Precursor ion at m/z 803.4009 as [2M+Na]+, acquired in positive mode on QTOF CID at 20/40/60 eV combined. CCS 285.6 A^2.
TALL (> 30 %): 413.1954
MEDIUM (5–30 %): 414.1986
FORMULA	C23H26N4O2
FRAGMENTS	413.1954 C23H26N4NaO2+
